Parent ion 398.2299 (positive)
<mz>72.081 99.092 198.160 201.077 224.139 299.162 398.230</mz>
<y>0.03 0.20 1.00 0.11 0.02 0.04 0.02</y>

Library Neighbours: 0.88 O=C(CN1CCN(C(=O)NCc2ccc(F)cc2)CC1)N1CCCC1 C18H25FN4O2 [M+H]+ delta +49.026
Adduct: [M+H]+
Formula: C20H27N7O2
Fragments: 299.162 C15H19N6O+, 201.077 C10H9N4O+, 198.160 C10H20N3O+, 99.092 C5H11N2+
Smiles: O=C(CN1CCN(C(=O)NCc2cccnc2-n2ccnc2)CC1)N1CCCC1
Instrument: Orbitrap ID-X
Collision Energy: NCE 30%
